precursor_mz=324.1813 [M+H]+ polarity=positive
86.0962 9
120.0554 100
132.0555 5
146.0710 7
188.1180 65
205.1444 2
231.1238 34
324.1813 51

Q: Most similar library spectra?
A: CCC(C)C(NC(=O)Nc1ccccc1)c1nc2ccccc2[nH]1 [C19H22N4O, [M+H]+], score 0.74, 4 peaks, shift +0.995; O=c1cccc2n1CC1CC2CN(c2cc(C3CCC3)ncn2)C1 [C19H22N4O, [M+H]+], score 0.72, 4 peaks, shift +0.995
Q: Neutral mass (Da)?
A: 323.1746
Q: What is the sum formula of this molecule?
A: C18H21N5O
Q: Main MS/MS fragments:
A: 231.1238 C12H15N4O+, 188.1180 C11H14N3+, 146.0710 C8H8N3+, 132.0555 C7H6N3+, 120.0554 C6H6N3+, 86.0962 C5H12N+
Q: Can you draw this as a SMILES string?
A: CC(C)CC(NC(=O)Nc1ccccc1)c1nnc2ccccn12
Q: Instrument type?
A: Orbitrap ID-X
Q: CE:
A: 30% (normalized)
